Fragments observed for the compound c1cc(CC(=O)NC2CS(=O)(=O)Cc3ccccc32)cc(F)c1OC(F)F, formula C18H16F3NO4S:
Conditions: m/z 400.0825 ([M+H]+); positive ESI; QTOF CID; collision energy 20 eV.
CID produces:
{"mz": 117.070, "i": 18} [C9H9+] {"mz": 175.038, "i": 9} [C8H6F3O+] {"mz": 181.032, "i": 13} [C9H9O2S+] {"mz": 198.059, "i": 8} [C9H12NO2S+] {"mz": 220.059, "i": 100} [C9H9F3NO2+] {"mz": 380.074, "i": 2} [C18H16F2NO4S+] {"mz": 400.081, "i": 2} [C18H17F3NO4S+]
Collision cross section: 188.5
